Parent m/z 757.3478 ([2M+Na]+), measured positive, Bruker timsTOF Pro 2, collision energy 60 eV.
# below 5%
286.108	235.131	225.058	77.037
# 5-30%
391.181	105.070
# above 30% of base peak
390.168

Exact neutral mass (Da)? 367.1784
Formula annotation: C22H25NO4
What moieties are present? carboxylic acid; amide; benzene ring; pyrrolidine
Give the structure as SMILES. Cc1ccccc1COC(C)C(=O)N1CC(C(=O)O)C(c2ccccc2)C1
